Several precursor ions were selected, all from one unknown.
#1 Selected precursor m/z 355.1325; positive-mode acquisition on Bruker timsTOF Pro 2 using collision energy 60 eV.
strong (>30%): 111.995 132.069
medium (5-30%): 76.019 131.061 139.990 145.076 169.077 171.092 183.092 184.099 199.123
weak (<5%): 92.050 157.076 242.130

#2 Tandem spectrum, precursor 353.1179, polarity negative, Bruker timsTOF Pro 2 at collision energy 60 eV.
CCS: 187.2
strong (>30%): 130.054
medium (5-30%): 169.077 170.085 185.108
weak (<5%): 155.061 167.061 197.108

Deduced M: 354.1252 from 355.1325 as [M+H]+, 354.1252 from 353.1179 as [M-H]-.
Deduce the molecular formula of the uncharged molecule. C19H19ClN4O
Product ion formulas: from the [M-H]- precursor, 185.108 C12H13N2-, 170.085 C11H10N2-, 169.077 C11H9N2-, 167.061 C11H7N2-, 130.054 C8H6N2-
Candidate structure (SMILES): O=C(c1ccc(Cl)cn1)N1CCC(Cc2nc3ccccc3[nH]2)CC1
